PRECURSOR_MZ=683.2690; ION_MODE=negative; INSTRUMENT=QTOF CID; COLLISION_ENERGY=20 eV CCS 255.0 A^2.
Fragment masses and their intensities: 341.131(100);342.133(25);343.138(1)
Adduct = [2M-H]-
Neutral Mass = 342.1380
Formula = C19H19FN2O3
Precursor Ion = C38H37F2N4O6-
